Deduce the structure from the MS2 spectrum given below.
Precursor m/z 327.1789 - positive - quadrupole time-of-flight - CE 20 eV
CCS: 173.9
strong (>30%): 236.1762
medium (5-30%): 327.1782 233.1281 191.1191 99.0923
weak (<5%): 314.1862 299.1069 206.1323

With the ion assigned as [M+Na]+, the free molecule has mass 327.1789 - 22.9892 = 304.1897.
Formula: C16H24N4O2, -0.8 ppm, RDBE 7 (one of 13 candidates at 10 ppm).
Main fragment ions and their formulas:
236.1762 C13H22N3O+, loss of C3H2NNaO
191.1191 C11H15N2O+, loss of C5H9N2NaO
99.0923 C5H11N2+, loss of C11H13N2NaO2
Fragmentation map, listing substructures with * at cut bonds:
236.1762 *CN1CCN(C(=O)NCC2CC=CCC2)CC1
99.0923 *CN1CCN(*)CC1
Hence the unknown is O=C(NCC1CC=CCC1)N1CCN(Cc2ccon2)CC1, corresponding to C16H24N4O2.
Exact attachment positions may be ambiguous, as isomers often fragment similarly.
